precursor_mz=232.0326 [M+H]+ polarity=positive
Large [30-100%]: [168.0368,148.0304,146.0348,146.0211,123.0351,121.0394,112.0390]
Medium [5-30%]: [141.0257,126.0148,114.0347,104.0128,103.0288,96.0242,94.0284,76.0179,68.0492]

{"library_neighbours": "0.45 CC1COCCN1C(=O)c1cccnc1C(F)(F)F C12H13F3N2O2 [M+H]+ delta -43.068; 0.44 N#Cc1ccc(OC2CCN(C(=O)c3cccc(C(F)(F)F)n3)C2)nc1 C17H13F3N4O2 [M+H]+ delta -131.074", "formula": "C8H4F3N3O2", "smiles": "O=C(O)c1nnc2c(C(F)(F)F)cccn12", "instrument": "Orbitrap ID-X", "collision_energy": "NCE 60"}
